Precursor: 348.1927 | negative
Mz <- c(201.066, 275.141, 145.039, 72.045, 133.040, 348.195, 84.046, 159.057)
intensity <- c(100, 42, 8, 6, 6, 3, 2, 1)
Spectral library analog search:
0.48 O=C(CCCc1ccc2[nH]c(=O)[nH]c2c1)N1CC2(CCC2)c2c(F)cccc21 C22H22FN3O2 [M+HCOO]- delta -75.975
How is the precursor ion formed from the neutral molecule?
[M-H]-
Formulas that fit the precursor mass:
C18H27N3O4 (-0.5 ppm), C13H27F4N3O3 (+3.2 ppm), C21H29ClFN (+7.8 ppm); 28 CHNOPSFCl formulas within 10 ppm
Which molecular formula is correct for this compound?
C18H27N3O4
Ion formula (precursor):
C18H26N3O4-
Which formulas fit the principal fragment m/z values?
275.141 C15H19N2O3-; 201.066 C11H9N2O2-; 72.045 C3H6NO-
Propose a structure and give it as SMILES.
CNC(=O)CC1(O)CCCN(C(=O)c2cccnc2OCC(C)C)C1
Putative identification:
2-{3-hydroxy-1-[2-(2-methylpropoxy)pyridine-3-carbonyl]piperidin-3-yl}-N-methylacetamide
Which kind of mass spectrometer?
Bruker timsTOF Pro 2
Collision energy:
stepped 20/40/60 eV
CCS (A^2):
185.2
